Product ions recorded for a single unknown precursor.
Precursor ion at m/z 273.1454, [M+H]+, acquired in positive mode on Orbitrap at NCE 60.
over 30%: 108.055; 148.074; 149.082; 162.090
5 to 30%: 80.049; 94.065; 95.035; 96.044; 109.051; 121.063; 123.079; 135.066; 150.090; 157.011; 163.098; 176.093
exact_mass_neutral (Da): 272.1386. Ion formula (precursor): C13H17N6O+. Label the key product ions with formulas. 176.093 C8H10N5+; 149.082 C7H9N4+; 148.074 C7H8N4+. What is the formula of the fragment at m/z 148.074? C7H8N4+. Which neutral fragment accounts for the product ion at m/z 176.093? C5H7NO. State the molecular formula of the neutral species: C13H16N6O. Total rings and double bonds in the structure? 9. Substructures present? aniline nitrogen, pyrimidine. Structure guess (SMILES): Cc1cc(CN(C)c2c(C)c(C)nc3ncnn23)no1.
